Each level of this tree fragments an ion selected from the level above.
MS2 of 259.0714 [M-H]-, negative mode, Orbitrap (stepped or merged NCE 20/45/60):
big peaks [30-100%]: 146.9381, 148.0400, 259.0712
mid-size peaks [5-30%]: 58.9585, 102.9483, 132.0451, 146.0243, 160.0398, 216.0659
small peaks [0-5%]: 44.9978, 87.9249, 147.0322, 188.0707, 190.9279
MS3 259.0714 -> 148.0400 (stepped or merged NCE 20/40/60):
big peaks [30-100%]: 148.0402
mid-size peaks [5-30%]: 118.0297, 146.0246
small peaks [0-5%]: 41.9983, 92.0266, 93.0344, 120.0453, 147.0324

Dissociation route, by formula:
C13H11N2O4- -(C5H5NO2)-> C8H6NO2-
Top-ranked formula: C13H12N2O4
Assigned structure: O=C1CCC(N2Cc3cc(O)ccc3C2=O)C(=O)N1
